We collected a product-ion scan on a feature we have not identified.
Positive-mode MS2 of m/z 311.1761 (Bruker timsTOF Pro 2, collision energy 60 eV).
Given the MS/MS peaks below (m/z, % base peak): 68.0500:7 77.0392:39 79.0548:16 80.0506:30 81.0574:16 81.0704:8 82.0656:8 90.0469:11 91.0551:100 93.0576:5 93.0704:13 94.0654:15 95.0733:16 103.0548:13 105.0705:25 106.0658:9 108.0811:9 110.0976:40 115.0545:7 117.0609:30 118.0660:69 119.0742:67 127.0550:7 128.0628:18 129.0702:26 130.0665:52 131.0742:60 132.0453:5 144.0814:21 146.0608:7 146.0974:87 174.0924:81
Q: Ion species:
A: [M+H-H2O]+
Q: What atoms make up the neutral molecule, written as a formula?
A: C19H24N2O3
Q: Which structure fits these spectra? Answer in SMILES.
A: O=C(Cc1cccc(N2CCCC2=O)c1)N1CCC(O)(C2CC2)C1
